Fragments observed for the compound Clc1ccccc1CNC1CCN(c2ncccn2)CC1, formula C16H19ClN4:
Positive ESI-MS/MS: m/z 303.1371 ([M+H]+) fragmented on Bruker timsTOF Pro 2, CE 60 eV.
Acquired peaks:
79.0295 / 45%;
81.0452 / 15%;
89.0390 / 6%;
94.0404 / 4%;
96.0560 / 5%;
98.9999 / 3%;
106.0401 / 9%;
107.0607 / 8%;
108.0561 / 100%;
120.0561 / 8%;
125.0158 / 28%;
133.0641 / 6%;
134.0718 / 83%;
146.0718 / 5%;
147.0797 / 3%;
160.0873 / 4%;
162.1034 / 4%
